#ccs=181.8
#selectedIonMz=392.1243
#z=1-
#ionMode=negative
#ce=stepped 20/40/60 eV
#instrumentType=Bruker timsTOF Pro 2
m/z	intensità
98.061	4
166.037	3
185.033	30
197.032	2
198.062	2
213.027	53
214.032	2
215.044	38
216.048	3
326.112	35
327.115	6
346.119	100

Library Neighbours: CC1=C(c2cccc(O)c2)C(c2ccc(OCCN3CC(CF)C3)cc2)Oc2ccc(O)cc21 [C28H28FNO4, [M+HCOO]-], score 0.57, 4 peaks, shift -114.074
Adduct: [M+HCOO]-
Formula: C15H17F4N3O2
Fragments: 346.119 C15H16F4N3O2-; 326.112 C15H15F3N3O2-; 215.044 C9H6F3N2O-
Groups: amide, aniline nitrogen, benzene ring, piperidine, trifluoromethyl, aryl fluoride
Smiles: NC(=O)C1CCCN(C(=O)CNc2cc(C(F)(F)F)ccc2F)C1
